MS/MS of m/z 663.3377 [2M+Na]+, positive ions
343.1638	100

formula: C17H24N2O4
instrument: Bruker timsTOF Pro 2
collision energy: 20 eV
ccs: 247.7
